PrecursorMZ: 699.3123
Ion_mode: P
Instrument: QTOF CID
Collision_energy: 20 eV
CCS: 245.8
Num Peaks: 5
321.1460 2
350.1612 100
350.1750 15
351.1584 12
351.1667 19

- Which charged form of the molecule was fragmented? [2M+H]+
- Top-ranked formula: C19H19N5O2
